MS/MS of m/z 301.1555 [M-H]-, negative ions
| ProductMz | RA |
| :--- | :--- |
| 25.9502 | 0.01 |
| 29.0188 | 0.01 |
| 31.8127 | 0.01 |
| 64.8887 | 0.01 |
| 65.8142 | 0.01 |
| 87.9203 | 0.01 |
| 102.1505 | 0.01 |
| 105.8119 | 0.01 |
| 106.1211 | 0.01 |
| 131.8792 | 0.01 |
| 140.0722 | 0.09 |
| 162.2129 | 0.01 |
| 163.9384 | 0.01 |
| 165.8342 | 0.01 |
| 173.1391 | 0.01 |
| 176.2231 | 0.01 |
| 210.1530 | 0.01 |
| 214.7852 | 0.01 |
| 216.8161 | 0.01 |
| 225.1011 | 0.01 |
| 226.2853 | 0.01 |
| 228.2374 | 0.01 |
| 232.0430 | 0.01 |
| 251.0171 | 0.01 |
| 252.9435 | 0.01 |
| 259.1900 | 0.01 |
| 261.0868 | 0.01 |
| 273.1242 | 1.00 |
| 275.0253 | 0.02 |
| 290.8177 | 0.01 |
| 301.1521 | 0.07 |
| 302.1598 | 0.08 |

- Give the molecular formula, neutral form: C17H22N2O3
- Which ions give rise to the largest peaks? 273.1242 C15H17N2O3-
- Structure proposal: COc1cccc(C2(NC(=O)C3CCC(=O)N3C)CCC2)c1
- Instrument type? Bruker timsTOF Pro 2
- Which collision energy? 20 eV
- Collision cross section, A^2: 182.9
